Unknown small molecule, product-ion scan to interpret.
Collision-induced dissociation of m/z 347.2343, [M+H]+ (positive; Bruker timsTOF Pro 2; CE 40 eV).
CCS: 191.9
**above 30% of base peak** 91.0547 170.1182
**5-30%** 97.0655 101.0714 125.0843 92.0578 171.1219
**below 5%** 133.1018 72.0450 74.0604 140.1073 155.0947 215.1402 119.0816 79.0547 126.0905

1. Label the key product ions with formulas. 170.1182 C9H16NO2+; 125.0843 C7H11NO+; 101.0714 C4H9N2O+; 97.0655 C6H9O+; 91.0547 C7H7+
2. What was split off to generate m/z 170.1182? C11H15NO
3. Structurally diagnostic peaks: 91.0547 = benzyl/tropylium
4. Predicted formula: C20H30N2O3
5. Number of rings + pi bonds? 7
6. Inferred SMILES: CCCC(NC(=O)CN1CCOC2(CCOCC2)C1)c1ccccc1
7. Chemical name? 2-{1,9-dioxa-4-azaspiro[5.5]undecan-4-yl}-N-(1-phenylbutyl)acetamide
